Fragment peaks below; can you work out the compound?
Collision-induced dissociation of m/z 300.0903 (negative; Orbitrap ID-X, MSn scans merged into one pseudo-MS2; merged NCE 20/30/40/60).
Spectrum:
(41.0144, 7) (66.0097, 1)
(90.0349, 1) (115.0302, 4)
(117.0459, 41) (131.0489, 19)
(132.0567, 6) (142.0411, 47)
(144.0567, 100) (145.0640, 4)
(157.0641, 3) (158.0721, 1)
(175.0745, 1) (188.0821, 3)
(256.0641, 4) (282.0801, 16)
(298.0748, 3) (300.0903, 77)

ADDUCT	[M-H]-
NEUTRAL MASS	301.0982
FORMULA	C16H16ClN3O
GROUPS	alcohol, benzene ring, imidazole, aryl chloride
SMILES	OCCNc1nc2ccccc2n1Cc1cccc(Cl)c1
